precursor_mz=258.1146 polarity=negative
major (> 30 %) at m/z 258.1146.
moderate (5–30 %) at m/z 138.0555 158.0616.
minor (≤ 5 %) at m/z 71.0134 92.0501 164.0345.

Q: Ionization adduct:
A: [M-H]-
Q: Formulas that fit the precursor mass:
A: C12H18FNO4 (-0.4 ppm), C8H17N7OS (+1.3 ppm), C7H19ClFN5O2 (+2.9 ppm), C13H19F2NS (+4.8 ppm), C9H19F2NO5 (-4.8 ppm); 8 CHNOPSFCl formulas within 5 ppm
Q: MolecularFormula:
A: C12H18FNO4
Q: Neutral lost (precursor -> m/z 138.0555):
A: C5H9FO2
Q: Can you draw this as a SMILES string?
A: O=C(O)C1C2CC(CC2F)N1C(=O)OC(C)(C)C
Q: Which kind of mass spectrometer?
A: Orbitrap ID-X
Q: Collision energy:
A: stepped or merged NCE 20/45/60
